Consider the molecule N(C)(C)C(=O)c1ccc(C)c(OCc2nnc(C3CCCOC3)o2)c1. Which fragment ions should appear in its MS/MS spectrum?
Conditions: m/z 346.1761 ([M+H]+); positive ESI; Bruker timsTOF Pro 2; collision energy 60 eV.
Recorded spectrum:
strong (>30%): 77.0395 [C6H5+] 89.0393 [C7H5+] 106.0420 110.0480 [C5H6N2O+] 111.0451 145.0519 [C9H7NO+]
medium (5-30%): 79.0546 [C6H7+] 91.0551 [C7H7+] 116.0499 [C8H6N+] 117.0342 [C8H5O+] 135.0442 [C8H7O2+] 145.0289 [C9H5O2+]
Collision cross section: 176.4
